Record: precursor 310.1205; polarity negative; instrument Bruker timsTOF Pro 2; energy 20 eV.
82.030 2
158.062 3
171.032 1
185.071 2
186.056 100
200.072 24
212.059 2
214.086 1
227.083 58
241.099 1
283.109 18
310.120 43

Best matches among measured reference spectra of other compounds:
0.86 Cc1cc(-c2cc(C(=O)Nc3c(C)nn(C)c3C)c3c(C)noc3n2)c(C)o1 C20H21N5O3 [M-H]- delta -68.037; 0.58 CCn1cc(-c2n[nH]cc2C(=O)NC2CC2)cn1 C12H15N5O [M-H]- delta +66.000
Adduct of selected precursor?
[M-H]-
What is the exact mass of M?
311.1270
What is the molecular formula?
C17H17N3O3
Formula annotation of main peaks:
283.109 C16H15N2O3-; 227.083 C13H11N2O2-
Best-matching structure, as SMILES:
Cc1cc(-c2cc(C(=O)NC3CC3)c3c(C)noc3n2)c(C)o1
